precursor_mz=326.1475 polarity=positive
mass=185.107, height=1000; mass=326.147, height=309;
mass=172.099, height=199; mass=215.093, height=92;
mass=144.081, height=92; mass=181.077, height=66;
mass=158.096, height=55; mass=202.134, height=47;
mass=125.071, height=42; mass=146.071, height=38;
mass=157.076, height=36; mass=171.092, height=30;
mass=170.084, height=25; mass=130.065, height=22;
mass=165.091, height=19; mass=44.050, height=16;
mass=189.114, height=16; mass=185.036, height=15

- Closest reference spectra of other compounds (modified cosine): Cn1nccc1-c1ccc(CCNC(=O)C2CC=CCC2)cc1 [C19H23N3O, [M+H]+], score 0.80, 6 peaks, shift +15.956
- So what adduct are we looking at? [M+H]+
- Anyone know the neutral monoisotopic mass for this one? 325.1402
- Deduce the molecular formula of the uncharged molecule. C16H18F3N3O
- Main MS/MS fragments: 202.134 C12H16N3+, 185.107 C12H13N2+, 172.099 C11H12N2+, 158.096 C11H12N+, 144.081 C10H10N+
- Annotation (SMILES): Cn1nccc1-c1ccc(CCNC(=O)CCC(F)(F)F)cc1
- Identify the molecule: 4,4,4-trifluoro-N-{2-[4-(1-methyl-1H-pyrazol-5-yl)phenyl]ethyl}butanamide
- Instrument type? Orbitrap ID-X
- CE: NCE 45
